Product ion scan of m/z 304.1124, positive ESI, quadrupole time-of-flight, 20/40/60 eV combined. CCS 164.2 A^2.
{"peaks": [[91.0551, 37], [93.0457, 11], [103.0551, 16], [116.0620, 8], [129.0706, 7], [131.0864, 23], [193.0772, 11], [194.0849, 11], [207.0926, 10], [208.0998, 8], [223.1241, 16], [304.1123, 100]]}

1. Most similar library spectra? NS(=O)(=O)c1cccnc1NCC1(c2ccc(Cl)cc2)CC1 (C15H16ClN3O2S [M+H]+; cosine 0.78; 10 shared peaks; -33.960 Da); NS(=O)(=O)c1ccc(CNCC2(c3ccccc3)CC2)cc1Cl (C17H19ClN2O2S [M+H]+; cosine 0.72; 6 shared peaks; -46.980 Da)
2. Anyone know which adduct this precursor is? [M+H]+
3. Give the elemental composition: C15H17N3O2S
4. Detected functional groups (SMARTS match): sulfonamide; benzene ring; pyridine
5. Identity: 2-{[(1-phenylcyclopropyl)methyl]amino}pyridine-3-sulfonamide
6. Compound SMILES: NS(=O)(=O)c1cccnc1NCC1(c2ccccc2)CC1
